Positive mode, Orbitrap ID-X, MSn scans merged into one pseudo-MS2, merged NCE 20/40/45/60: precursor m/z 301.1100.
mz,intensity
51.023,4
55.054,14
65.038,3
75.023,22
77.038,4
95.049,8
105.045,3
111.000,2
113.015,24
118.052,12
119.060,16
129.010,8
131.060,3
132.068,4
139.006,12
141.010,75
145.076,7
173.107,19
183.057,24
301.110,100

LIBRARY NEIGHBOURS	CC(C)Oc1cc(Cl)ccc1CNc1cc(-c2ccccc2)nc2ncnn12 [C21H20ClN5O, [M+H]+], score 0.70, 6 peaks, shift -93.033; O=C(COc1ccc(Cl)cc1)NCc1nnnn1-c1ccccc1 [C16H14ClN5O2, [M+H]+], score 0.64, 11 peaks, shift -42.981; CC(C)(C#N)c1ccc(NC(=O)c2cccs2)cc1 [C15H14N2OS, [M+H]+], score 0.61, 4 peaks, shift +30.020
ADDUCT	[M+H]+
FORMULA	C17H17ClN2O
FRAGMENTS	183.057 C10H12ClO+; 173.107 C11H13N2+; 141.010 C7H6ClO+; 119.060 C7H7N2+; 118.052 C7H6N2+; 113.015 C6H6Cl+; 75.023 C6H3+; 55.054 C4H7+
GROUPS	benzene ring; imidazole; aryl chloride
SMILES	Clc1ccc(OCCCCn2cnc3ccccc32)cc1
